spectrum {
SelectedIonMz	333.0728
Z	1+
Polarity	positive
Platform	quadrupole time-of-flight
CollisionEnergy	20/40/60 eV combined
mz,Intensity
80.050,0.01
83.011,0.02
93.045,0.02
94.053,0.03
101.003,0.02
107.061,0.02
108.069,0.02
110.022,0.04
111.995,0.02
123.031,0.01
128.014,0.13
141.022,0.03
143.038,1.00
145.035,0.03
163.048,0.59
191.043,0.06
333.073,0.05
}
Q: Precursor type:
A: [M+H]+
Q: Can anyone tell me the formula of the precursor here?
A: C13H13ClF3N4O+
Q: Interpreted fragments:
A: 163.048 C6H6F3N2+; 143.038 C6H8ClN2+; 128.014 C8H2NO+; 94.053 C5H6N2+
Q: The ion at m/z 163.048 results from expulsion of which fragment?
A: C7H7ClN2O
Q: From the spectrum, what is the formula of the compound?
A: C13H12ClF3N4O
Q: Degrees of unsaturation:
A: 8
Q: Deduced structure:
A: CN(C(=O)Cc1ccn(CC(F)(F)F)n1)c1ccc(Cl)cn1
